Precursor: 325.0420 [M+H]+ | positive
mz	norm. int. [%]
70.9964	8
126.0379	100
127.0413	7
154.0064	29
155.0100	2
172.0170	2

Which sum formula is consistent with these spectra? C14H13ClN2O3S
Q: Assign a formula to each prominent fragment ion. 154.0064 C7H5ClNO+, 126.0379 C6H8NS+
Structural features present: carboxylic acid; amide; benzene ring; thiazole; aryl chloride
Structure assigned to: 2-chloro-4-[2-(2-ethyl-1,3-thiazol-4-yl)acetamido]benzoic acid
Annotation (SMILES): C(=O)(Cc1csc(CC)n1)Nc1ccc(C(=O)O)c(Cl)c1
Which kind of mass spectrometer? Bruker timsTOF Pro 2
Which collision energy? 40 eV
Collision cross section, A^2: 180.0
